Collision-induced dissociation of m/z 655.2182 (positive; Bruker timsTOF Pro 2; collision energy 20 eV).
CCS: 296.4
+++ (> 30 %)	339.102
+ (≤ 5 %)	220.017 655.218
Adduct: [2M+Na]+. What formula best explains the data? C18H20O3S. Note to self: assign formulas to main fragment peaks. 339.102 C18H20NaO3S+. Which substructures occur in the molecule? benzene ring. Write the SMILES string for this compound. Cc1ccc(C)c(CS(=O)Cc2cccc3c2OCCO3)c1.
